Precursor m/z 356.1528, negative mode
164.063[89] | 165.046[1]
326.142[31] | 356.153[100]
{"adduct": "[M-H]-", "neutral_mass": "357.1601", "candidate_formulas": "C18H20FN5O2 (-0.1 ppm), C15H29F2NO2S2 (-2.0 ppm), C14H26ClF2N3O3 (-8.4 ppm), C12H27N3O7S (+8.7 ppm); 51 CHNOPSFCl formulas within 10 ppm", "formula": "C18H20FN5O2", "smiles": "Cn1nccc1C1OCCCC1C(=O)NCc1nc2cc(F)ccc2[nH]1", "instrument": "Bruker timsTOF Pro 2", "collision_energy": "stepped 20/40/60 eV", "ccs": "193.9"}
